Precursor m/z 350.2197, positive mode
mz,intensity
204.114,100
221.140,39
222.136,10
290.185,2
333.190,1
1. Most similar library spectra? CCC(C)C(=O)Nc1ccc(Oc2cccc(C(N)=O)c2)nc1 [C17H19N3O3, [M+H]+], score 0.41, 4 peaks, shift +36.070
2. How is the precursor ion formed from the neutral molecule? [M+H]+
3. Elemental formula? C17H27N5O3
4. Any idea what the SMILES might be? CC(C(=O)NCC1CCCO1)N1CCCC(c2cc(C(N)=O)[nH]n2)C1
5. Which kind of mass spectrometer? Bruker timsTOF Pro 2
6. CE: 40 eV
7. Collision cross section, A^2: 190.4
